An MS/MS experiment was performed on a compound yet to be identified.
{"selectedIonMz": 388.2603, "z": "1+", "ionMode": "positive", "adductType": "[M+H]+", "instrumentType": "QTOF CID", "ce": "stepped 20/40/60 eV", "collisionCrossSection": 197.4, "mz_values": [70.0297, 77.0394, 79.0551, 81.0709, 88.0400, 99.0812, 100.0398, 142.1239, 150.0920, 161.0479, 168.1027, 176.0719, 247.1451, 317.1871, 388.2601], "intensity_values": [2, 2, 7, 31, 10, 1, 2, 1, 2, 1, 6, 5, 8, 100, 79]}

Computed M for [M+H]+: 388.2603 - 1.0073 = 387.2530
Searched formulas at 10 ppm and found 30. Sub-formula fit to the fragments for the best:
C20H38NO4P -2.1 ppm, 97%
C22H33N3O3 +2.1 ppm, 100%
C18H29N9O +9.1 ppm, 94%
The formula C22H33N3O3 best accounts for the observed fragments, at +2.1 ppm and RDBE 8.
With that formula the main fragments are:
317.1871 C18H25N2O3+, loss of pyrrolidine (C4H9N)
247.1451 C14H19N2O2+, loss of C8H15NO
88.0400 C3H6NO2+, loss of C19H28N2O
81.0709 C6H9+, loss of C16H25N3O3
79.0551 C6H7+, loss of C16H27N3O3
Possible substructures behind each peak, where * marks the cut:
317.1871 *C(CNC(=O)N1CCOCC1C1CCC1)c1ccccc1OC
247.1451 *C(=O)NCC(c1ccccc1OC)N1CCCC1
81.0709 *CC(*)C1CCC1
Our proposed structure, N1(C(=O)NCC(c2ccccc2OC)N2CCCC2)CCOCC1C1CCC1, matches the formula C22H33N3O3.
